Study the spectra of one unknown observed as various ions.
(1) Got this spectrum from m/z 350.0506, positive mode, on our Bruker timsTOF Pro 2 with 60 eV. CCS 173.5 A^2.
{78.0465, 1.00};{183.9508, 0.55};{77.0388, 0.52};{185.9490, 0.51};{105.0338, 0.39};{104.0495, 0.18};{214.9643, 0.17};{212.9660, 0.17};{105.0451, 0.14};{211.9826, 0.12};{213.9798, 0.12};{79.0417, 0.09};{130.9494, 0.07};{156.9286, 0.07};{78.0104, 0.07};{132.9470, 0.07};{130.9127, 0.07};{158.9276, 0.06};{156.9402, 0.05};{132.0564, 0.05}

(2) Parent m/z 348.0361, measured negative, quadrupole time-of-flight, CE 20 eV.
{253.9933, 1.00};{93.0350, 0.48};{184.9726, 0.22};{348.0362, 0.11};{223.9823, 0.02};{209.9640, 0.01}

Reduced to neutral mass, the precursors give 349.0433 from 350.0506 as [M+H]+; 349.0434 from 348.0361 as [M-H]-.
1. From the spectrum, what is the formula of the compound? C15H16BrN3O2
2. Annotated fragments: from the [M+H]+ precursor, 212.9660 C7H6BrN2O+, 183.9508 C5H3BrN3+, 105.0338 C7H5O+, 78.0465 C6H6+, 77.0388 C6H5+
3. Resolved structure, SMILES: C1CC1c1n[nH]c(C(=O)NCCOc2ccccc2)c1Br
